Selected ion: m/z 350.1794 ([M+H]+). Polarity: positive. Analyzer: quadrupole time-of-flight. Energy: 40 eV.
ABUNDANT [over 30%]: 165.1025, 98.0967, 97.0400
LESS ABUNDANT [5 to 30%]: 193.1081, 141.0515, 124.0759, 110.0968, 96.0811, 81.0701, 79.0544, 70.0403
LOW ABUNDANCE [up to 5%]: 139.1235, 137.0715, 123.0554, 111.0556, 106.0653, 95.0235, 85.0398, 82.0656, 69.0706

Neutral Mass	349.1714
Formula	C17H21F2N5O
Rdbe	9
Smiles	O=C(NCCc1ccc(F)c(F)c1)N1CCC(Cn2ccnn2)CC1
Name	N-[2-(3,4-difluorophenyl)ethyl]-4-[(1H-1,2,3-triazol-1-yl)methyl]piperidine-1-carboxamide
